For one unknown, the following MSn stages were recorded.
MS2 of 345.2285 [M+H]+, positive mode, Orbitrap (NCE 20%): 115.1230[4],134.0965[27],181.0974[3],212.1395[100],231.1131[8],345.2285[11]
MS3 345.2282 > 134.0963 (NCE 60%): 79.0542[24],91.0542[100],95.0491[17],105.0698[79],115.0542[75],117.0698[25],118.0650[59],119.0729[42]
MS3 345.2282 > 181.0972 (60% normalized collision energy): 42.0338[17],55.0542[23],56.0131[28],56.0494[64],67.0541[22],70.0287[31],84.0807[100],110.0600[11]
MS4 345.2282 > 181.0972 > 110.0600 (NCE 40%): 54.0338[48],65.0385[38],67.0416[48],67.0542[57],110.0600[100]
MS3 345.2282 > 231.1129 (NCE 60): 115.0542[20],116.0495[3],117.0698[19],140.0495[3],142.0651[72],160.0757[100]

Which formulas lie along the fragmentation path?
C19H29N4O2+ -(C10H17N3O2)-> C9H12N+
C19H29N4O2+ -(C10H16N2)-> C9H13N2O2+ -(C3H5NO)-> C6H8NO+
C19H29N4O2+ -(C6H14N2)-> C13H15N2O2+
Suggest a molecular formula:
C19H28N4O2
Give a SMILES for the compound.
CNC1CCCN(C(=O)CCNC(=O)N2CCc3ccccc3C2)C1
